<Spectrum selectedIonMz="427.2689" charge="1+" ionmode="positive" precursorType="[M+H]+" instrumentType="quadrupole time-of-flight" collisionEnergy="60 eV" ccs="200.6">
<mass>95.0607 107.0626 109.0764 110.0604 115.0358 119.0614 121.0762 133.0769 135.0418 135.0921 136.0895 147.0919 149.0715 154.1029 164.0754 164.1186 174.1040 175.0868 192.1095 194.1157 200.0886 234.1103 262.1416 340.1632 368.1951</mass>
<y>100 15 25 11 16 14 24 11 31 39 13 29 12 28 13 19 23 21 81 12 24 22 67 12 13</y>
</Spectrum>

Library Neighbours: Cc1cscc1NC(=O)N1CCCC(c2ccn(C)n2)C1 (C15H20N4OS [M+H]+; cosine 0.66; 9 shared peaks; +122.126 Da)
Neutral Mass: 426.2606
Formula: C22H33F3N4O
Fragments: 262.1416 C13H19F3NO+, 200.0886 C10H12F2NO+, 154.1029 C9H13FN+, 147.0919 C9H11N2+, 135.0921 C8H11N2+, 135.0418 C6H6F3+, 109.0764 C6H9N2+, 95.0607 C5H7N2+
Groups: amide; tertiary amine; piperidine; pyrazole; trifluoromethyl
Smiles: CC(C)N1CCC(C(=O)N2CCC(C(F)(F)F)C3(CCC3)C2)C(c2cnn(C)c2)C1
